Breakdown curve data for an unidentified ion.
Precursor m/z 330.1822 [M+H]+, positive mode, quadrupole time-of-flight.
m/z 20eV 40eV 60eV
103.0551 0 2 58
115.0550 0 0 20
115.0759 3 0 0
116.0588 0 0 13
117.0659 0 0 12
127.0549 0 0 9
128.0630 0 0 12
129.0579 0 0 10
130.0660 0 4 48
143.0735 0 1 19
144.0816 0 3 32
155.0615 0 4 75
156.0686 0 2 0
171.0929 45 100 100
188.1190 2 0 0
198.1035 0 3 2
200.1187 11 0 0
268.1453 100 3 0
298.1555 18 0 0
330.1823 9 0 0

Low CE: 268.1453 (C16H18N3O+) most intense. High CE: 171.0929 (C11H11N2+) most intense.
Fragments: 298.1555 C17H20N3O2+; 268.1453 C16H18N3O+; 200.1187 C12H14N3+; 171.0929 C11H11N2+; 155.0615 C10H7N2+; 144.0816 C10H10N+; 143.0735 C10H9N+; 130.0660 C9H8N+
Formula: C18H23N3O3
Smiles: COC1(C(=O)NCc2cccc(-c3cnn(C)c3)c2)CCOCC1
